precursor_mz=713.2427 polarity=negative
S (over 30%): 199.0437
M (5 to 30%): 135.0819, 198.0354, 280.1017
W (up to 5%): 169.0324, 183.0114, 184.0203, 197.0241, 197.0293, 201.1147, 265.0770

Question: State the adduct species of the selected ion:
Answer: [2M-H]-
Question: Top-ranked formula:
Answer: C16H23NO6S
Question: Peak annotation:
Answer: 280.1017 C14H18NO3S-, 199.0437 C9H11O3S-, 183.0114 C8H7O3S-, 135.0819 C9H11O-
Question: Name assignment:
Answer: 1-(4-methoxy-2,3-dimethylbenzenesulfonyl)-2-(methoxymethyl)pyrrolidine-2-carboxylic acid
Question: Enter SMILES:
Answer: COCC1(C(=O)O)CCCN1S(=O)(=O)c1ccc(OC)c(C)c1C
Question: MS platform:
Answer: Bruker timsTOF Pro 2
Question: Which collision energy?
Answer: 60 eV
Question: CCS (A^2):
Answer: 247.4
